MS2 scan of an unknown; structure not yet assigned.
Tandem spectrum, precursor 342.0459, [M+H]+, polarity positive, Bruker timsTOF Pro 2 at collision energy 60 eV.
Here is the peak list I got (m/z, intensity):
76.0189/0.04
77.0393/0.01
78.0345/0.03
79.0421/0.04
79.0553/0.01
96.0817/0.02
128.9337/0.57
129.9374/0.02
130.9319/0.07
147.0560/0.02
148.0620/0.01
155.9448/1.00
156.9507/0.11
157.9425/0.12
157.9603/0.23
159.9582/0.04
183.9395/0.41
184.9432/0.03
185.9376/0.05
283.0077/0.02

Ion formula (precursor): C13H17BrN3O3+. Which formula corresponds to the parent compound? C13H16BrN3O3. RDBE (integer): 7. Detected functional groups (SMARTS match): amide, alcohol, pyridine, piperidine, aryl bromide. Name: 2-[1-(3-bromopyridine-4-carbonyl)-3-hydroxypiperidin-3-yl]acetamide. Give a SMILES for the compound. NC(=O)CC1(O)CCCN(C(=O)c2ccncc2Br)C1.
